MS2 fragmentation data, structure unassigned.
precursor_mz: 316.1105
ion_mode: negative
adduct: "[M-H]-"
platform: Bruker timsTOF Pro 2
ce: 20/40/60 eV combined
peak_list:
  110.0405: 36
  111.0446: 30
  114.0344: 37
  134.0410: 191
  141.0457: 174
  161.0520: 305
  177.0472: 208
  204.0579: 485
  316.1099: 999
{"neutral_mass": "317.1176", "formula": "C16H16FN3O3", "smiles": "O=C(O)CC(NC(=O)c1cnn(-c2ccccc2F)c1)C1CC1", "name": "3-cyclopropyl-3-{[1-(2-fluorophenyl)-1H-pyrazol-4-yl]formamido}propanoic acid"}
